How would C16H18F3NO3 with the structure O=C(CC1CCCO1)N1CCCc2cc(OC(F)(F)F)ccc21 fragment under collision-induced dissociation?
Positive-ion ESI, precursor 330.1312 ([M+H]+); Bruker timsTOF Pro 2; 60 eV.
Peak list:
**tall (over 30%)** 190.048 [C8H7F3NO+], 216.028 [C9H5F3NO2+]
**medium (5 to 30%)** 130.066, 216.064 [C10H9F3NO+], 71.051 [C4H7O+], 150.036, 201.041, 140.051, 133.046, 131.074, 103.055, 122.041, 202.048 [C9H7F3NO+], 116.050
**short (up to 5%)** 226.048 [C11H7F3NO+], 95.031
Collision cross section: 173.3
